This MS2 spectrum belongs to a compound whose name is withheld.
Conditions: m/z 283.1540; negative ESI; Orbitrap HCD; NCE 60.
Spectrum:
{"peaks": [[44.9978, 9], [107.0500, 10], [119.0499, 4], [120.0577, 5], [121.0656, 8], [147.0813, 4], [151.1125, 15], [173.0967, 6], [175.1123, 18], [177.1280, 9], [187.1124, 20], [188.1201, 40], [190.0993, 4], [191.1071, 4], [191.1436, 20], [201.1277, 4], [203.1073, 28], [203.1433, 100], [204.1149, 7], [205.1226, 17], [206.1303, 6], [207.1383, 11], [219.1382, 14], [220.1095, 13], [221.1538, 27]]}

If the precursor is [M-H]-, then M = 283.1540 + 1.0073 = 284.1613 Da.
Accurate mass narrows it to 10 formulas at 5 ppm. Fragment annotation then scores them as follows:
C9H25N4O4P -0.2 ppm, 53%
C10H25ClN4O3 -0.9 ppm, 14%
C16H25FOS +0.9 ppm, 65%
C8H21FN6O4 +1.6 ppm, 59%
C15H24O5 -3.9 ppm, 86%
Evidence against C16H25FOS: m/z 221.1538 is matched only by C14H21O2- from C15H24O5.
Most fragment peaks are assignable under C15H24O5, so it is kept (-3.9 ppm, RDBE 4).
With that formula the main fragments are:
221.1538 C14H21O2-, loss of CH2O3
203.1433 C14H19O-, loss of CH4O4
203.1073 C13H15O2-, loss of C2H8O3
191.1436 C13H19O-, loss of C2H4O4
188.1201 C13H16O-, loss of C2H7O4
187.1124 C13H15O-, loss of C2H8O4
175.1123 C12H15O-, loss of C3H8O4
Structure: CC1(C)CCCC2(C)C1C(O)C=C(CO)C2(O)C(=O)O (C15H24O5).
